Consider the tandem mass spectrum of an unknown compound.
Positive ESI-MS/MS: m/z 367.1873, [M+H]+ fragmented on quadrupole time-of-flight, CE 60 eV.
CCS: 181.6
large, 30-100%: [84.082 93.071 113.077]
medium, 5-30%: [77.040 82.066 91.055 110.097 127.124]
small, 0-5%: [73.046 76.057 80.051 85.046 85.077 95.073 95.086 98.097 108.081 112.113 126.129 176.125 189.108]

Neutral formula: C16H28F2N2O3S
Give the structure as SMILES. CC(C)CC1C(=O)NCCCN1S(=O)(=O)CC1CCCCC1(F)F
